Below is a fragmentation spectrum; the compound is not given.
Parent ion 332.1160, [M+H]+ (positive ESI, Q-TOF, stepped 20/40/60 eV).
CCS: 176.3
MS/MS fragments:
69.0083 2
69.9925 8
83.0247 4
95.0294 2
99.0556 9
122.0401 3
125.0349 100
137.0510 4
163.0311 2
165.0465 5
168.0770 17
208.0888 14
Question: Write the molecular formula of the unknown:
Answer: C15H14FN5O3
Question: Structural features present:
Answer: urea; benzene ring; aryl fluoride
Question: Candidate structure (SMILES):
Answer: Cc1cc(NC(=O)NC(C)c2nc(-c3ccc(F)cc3)no2)no1
